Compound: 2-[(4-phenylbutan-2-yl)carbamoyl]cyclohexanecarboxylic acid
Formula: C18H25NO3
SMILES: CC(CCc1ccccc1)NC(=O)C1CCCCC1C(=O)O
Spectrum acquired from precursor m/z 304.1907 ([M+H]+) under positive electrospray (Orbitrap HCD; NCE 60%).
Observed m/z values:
mz,intensity
55.0539,6
81.0695,24
83.0851,12
91.0538,100
108.0804,8
109.0644,2
126.0909,7
154.0859,5
